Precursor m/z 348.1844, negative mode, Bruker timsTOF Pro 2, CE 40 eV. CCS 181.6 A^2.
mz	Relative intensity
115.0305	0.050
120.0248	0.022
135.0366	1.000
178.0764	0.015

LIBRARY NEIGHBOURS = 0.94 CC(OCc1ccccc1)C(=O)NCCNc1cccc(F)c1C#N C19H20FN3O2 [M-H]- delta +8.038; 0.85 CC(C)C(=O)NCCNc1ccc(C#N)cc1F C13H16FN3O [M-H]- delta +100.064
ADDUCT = [M-H]-
CANDIDATE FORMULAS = C17H24FN5O2 (+0.8 ppm), C16H31NO5S (-1.8 ppm), C20H23N5O (+4.1 ppm), C12H24F5N5O (+4.5 ppm), C15H23F4N5 (+7.8 ppm); 27 CHNOPSFCl formulas within 10 ppm
FORMULA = C17H24FN5O2
FRAGMENTS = 135.0366 C7H4FN2-; 115.0305 C7H3N2-
SMILES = CN(CCN1CCOCC1)C(=O)NCCNc1cccc(F)c1C#N
